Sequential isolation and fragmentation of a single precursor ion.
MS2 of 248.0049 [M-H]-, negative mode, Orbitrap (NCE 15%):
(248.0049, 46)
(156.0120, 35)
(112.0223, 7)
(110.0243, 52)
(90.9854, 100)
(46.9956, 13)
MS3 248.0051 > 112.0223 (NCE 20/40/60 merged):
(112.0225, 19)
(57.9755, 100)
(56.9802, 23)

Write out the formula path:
C8H10NO4S2- -(C3H4O4S)-> C5H6NS-
Formula: C8H11NO4S2
Smiles: O=C(O)CSCC(=O)NC1CCSC1=O
Name: Erdosteine
